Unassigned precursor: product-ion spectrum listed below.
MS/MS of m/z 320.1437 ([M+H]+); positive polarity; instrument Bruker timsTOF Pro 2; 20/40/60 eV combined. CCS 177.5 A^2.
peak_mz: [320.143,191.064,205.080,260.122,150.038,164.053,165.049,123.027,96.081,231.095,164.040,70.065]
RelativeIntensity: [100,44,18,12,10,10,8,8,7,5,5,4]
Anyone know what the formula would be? C16H21N3O2S
Q: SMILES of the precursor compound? Cc1cccc2nc(N3CCN(CCC(=O)O)CC3C)sc12
